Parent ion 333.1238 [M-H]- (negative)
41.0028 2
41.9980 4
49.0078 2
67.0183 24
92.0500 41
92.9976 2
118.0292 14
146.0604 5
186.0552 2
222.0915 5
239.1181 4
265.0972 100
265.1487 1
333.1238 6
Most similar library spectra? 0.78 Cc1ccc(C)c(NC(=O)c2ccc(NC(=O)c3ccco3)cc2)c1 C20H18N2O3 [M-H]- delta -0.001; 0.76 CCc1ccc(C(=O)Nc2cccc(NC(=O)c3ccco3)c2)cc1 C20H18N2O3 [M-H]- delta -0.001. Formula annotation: C20H18N2O3. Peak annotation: 265.0972 C16H13N2O2-, 146.0604 C9H8NO-, 118.0292 C7H4NO-, 92.0500 C6H6N-, 67.0183 C4H3O-. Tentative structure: Cc1cc(C)cc(NC(=O)c2ccc(NC(=O)c3ccco3)cc2)c1. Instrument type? Orbitrap ID-X. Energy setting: NCE 45.
